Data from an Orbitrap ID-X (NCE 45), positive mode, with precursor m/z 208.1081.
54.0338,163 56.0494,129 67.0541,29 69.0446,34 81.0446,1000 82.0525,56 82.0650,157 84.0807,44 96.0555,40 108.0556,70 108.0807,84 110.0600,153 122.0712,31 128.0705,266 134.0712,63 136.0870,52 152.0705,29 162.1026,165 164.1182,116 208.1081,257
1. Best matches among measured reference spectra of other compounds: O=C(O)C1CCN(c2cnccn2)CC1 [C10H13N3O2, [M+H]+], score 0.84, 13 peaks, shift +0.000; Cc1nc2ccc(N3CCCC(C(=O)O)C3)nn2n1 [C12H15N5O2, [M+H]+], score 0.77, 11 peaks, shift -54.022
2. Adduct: [M+H]+
3. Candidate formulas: C10H13N3O2 (+0.2 ppm), C5H14ClN7 (+4.4 ppm)
4. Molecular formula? C10H13N3O2
5. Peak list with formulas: 162.1026 C9H12N3+, 128.0705 C6H10NO2+, 81.0446 C4H5N2+
6. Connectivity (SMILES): O=C(O)C1CCCN(c2cnccn2)C1
7. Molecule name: 1-(Pyrazin-2-yl)piperidine-3-carboxylic acid
